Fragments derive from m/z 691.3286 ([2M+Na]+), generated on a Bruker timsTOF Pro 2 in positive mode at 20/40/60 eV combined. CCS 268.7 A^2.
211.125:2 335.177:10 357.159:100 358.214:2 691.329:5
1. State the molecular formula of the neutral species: C18H23FN2O3
